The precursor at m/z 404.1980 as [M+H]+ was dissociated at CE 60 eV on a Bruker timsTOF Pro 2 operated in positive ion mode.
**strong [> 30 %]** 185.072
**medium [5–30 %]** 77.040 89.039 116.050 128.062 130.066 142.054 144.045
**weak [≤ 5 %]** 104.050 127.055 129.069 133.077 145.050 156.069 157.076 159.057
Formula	C24H25N3O3
Smiles	C1(C(=O)OC)(c2ccccc2)CCN(C(=O)c2cn(-c3ccccc3)nc2C)CC1
Name	methyl 1-(3-methyl-1-phenyl-1H-pyrazole-4-carbonyl)-4-phenylpiperidine-4-carboxylate
